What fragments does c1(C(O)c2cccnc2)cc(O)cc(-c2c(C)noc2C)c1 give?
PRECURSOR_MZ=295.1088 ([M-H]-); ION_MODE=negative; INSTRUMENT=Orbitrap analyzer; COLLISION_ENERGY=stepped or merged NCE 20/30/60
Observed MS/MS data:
295.1076 ... 100
188.0713 ... 26
145.0530 ... 23
235.0874 ... 14
187.0635 ... 14
146.0610 ... 11
277.0975 ... 9
252.0899 ... 9
173.0479 ... 8
131.0373 ... 8
207.0923 ... 6
249.1031 ... 5
234.0796 ... 5
253.0976 ... 5
172.0401 ... 4
233.0714 ... 4
144.0450 ... 4
216.0661 ... 4
280.0845 ... 3
205.0769 ... 3
